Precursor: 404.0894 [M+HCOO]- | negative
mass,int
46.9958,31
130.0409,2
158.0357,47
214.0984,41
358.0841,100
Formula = C15H16F3N3O2S
Smiles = CSCC(C)(C)C(=O)Nc1ccc(-c2noc(C(F)(F)F)n2)cc1
Instrument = Orbitrap ID-X, MSn scans merged into one pseudo-MS2
Collision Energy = stepped or merged NCE 15/20/40/60
